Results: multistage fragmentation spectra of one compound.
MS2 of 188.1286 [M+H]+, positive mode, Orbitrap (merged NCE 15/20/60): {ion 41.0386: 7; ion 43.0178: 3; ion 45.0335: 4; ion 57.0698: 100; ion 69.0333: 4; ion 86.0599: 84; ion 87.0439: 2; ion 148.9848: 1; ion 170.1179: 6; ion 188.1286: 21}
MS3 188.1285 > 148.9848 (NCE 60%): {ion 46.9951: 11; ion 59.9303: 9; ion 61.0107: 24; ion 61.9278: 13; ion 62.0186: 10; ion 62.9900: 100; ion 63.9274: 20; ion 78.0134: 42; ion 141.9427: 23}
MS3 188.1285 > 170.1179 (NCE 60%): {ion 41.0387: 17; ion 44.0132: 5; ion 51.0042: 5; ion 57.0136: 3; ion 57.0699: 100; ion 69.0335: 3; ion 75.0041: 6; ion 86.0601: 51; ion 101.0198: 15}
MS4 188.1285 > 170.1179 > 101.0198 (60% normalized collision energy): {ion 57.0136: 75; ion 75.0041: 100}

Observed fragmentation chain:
C9H18NO3+ -(H2O)-> C9H16NO2+
FORMULA: C9H17NO3
SMILES: CC(C)(C)C(=O)NCCCC(=O)O
NAME: Pivagabine
